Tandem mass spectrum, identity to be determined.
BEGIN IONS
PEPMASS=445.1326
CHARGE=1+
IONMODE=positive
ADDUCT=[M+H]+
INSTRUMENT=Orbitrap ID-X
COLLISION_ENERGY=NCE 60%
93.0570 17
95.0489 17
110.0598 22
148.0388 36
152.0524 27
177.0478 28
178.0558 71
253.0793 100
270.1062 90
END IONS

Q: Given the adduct [M+H]+, what is the neutral mass? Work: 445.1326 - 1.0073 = 444.1253 Da.
Formula: C24H20N4O3S, -0.6 ppm, RDBE 17 (one of 142 candidates at 5 ppm).
Can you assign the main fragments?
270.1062 C15H16N3S+, loss of C9H5NO3
253.0793 C15H13N2S+, loss of C9H8N2O3
178.0558 C9H10N2S+, loss of C15H11N2O3
177.0478 C9H9N2S+, loss of C15H12N2O3
148.0388 C8H6NO2+, loss of C16H15N3OS
93.0570 C6H7N+, loss of C18H14N3O3S
Formula C24H20N4O3S - structure Cc1ccc2sc(N(Cc3ccccn3)C(=O)Cn3c(=O)oc4ccccc43)nc2c1C.
